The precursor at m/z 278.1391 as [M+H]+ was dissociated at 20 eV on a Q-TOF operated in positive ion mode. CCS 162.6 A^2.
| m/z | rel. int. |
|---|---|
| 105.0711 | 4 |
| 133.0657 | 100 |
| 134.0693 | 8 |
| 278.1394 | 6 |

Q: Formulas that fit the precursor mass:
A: C15H19NO4 (+1.5 ppm), C16H15N5 (-3.3 ppm), C8H16FN7O3 (+7.1 ppm), C6H18F3N7S (+7.8 ppm); 15 CHNOPSFCl formulas within 10 ppm
Q: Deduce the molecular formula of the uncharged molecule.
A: C15H19NO4
Q: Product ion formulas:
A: 133.0657 C9H9O+, 105.0711 C8H9+
Q: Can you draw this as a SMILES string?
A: Cc1ccc(C)c(C(=O)N2CCOC(CC(=O)O)C2)c1
